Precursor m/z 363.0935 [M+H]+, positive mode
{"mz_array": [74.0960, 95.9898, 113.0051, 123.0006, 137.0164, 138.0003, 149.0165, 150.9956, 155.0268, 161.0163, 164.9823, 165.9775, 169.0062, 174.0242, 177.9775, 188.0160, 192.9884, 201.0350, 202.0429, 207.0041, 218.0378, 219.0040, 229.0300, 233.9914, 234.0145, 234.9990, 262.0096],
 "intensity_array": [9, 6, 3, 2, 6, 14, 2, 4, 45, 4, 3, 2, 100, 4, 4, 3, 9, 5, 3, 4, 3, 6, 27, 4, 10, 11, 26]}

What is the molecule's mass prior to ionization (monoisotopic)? 362.0871. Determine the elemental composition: C16H18N4O2S2. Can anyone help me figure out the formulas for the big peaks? 262.0096 C11H8N3OS2+, 234.0145 C10H8N3S2+, 150.9956 C6H3N2OS+, 74.0960 C4H12N+. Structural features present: amide; thiophene; thiazole. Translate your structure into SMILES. CCN(CC)C(=O)Cn1nc(-c2cccs2)c2sc(C)nc2c1=O. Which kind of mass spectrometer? Orbitrap ID-X. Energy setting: NCE 60%.
